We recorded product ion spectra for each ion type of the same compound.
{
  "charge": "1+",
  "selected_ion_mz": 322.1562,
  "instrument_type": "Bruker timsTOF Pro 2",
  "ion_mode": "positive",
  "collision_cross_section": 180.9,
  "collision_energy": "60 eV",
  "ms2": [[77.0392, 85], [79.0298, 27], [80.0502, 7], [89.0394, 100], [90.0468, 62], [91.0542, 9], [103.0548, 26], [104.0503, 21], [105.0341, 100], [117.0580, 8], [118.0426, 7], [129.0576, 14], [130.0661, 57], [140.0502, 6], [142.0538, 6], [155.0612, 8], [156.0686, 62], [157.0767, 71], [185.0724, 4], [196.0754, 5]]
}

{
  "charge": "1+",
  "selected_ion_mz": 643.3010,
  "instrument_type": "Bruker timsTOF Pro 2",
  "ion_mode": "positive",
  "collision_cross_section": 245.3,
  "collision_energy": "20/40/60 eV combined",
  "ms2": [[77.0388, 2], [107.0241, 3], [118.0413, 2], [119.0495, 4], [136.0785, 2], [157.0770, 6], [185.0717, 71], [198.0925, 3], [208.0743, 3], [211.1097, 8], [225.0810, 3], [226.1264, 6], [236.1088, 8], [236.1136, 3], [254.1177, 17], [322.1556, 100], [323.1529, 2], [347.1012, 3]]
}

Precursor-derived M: 321.1489 from 322.1562 as [M+H]+, 321.1469 from 643.3010 as [2M+H]+.
{"formula": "C19H19N3O2", "fragments": "from the [M+H]+ precursor, 157.0767 C10H9N2+; 156.0686 C10H8N2+; 105.0341 C7H5O+; 89.0394 C7H5+; 77.0392 C6H5+", "smiles": "CCOc1ccccc1NC(=O)c1ccc(Cn2cccn2)cc1"}
